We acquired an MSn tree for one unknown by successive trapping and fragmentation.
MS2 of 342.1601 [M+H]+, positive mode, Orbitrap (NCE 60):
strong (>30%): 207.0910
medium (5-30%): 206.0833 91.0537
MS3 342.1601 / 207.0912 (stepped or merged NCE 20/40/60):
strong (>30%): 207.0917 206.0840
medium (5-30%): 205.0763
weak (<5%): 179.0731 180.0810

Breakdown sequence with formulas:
C22H20N3O+, minus C8H9NO gives C14H11N2+
Give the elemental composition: C22H19N3O
What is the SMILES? O=C(Cc1ccccc1)NC(c1ccccc1)c1nc2ccccc2[nH]1
